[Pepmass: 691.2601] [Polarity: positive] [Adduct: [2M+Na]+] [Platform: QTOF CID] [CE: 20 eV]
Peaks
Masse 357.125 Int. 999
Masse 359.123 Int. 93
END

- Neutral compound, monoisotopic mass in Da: 334.1351
- Based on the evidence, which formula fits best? C17H22N2O3S
- What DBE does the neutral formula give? 8
